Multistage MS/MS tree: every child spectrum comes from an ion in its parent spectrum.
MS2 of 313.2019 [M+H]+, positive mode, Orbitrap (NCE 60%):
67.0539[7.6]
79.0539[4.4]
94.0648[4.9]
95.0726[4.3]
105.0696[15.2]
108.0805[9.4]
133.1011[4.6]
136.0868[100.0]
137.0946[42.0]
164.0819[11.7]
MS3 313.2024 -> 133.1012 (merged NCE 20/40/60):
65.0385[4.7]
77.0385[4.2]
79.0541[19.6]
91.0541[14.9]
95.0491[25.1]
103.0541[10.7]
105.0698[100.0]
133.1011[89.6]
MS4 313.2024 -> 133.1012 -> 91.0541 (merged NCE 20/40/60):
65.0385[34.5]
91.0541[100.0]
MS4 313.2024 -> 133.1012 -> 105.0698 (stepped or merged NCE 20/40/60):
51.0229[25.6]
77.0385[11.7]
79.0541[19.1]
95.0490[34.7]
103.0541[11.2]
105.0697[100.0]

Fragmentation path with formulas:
C18H25N4O+ -(C8H12N4O)-> C10H13+ -(C3H6)-> C7H7+
C18H25N4O+ -(C8H12N4O)-> C10H13+ -(C2H4)-> C8H9+
What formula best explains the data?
C18H24N4O
Structural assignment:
CCc1ccc(CCNC(=O)C2CCCc3nnn(C)c32)cc1
